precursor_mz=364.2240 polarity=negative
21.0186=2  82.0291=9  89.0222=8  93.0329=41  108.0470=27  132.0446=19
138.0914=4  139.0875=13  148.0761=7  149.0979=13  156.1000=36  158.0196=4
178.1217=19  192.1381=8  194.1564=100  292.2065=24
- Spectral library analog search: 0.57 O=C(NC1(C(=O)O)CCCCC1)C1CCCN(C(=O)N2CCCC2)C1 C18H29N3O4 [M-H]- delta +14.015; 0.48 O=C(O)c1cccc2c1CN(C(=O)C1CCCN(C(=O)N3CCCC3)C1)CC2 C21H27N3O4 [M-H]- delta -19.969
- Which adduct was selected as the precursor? [M-H]-
- Formulas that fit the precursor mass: C19H31N3O4 (-0.5 ppm), C22H33ClFN (+7.4 ppm), C19H31F4NO (-7.9 ppm); 26 CHNOPSFCl formulas within 10 ppm
- Molecular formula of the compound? C19H31N3O4
- What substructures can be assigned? carboxylic acid; amide; urea; piperidine; pyrrolidine
- What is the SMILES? O=C(O)CCC1CCCN(C(=O)C2CCCN(C(=O)N3CCCC3)C2)C1
- Instrument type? Bruker timsTOF Pro 2
- Which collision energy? 60 eV
- Collision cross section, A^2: 197.7
